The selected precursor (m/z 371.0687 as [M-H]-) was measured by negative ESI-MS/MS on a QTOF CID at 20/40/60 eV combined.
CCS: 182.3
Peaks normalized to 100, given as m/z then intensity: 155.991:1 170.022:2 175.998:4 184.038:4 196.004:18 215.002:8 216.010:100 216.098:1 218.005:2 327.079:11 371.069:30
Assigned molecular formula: C16H15F3N2O3S
Deduced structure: Cc1c(C(=O)N2CCCC(C(=O)O)C2)sc2nc(C(F)(F)F)ccc12
Chemical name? 1-[3-methyl-6-(trifluoromethyl)thieno[2,3-b]pyridine-2-carbonyl]piperidine-3-carboxylic acid
